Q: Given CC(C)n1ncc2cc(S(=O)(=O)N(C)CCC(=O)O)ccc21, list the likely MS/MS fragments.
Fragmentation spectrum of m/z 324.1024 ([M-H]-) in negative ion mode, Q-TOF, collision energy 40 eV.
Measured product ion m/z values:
• (93.9980, 0.06) <CH4NO2S->
• (144.0576, 0.07)
• (145.0645, 0.24)
• (162.9974, 0.07) <C7H3N2OS->
• (210.0338, 0.07) <C8H8N3O2S->
• (252.0807, 1.00) <C11H14N3O2S->
CCS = 180.7
